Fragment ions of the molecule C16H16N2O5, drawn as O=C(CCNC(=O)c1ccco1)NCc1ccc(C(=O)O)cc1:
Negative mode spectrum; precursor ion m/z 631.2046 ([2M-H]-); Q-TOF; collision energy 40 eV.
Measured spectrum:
# dominant
315.100
# intermediate
110.025
# minor
148.076, 203.083, 271.108
